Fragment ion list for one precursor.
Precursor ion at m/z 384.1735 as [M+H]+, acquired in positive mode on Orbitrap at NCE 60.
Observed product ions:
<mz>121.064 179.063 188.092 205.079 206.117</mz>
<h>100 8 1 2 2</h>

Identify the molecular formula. C21H25N3O2S. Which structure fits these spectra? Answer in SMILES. COc1ccc(CCC(=O)NCCn2nc(C)c(-c3cccs3)c2C)cc1.
